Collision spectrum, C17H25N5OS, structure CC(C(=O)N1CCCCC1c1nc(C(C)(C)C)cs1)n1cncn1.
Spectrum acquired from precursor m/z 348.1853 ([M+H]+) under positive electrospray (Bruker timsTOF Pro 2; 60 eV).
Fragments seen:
large [over 30%]: [70.065 [C4H8N+], 84.081 [C5H10N+], 110.097 [C7H12N+], 142.069 [C7H12NS+], 154.069 [C8H12NS+], 165.061 [C9H11NS+], 166.069 [C9H12NS+], 168.084 [C9H14NS+], 178.069 [C10H12NS+], 180.085 [C10H14NS+], 181.092 [C10H15NS+], 192.085 [C11H14NS+], 193.091 [C11H15NS+], 194.097, 208.116 [C12H18NS+], 219.095 [C12H15N2S+]]
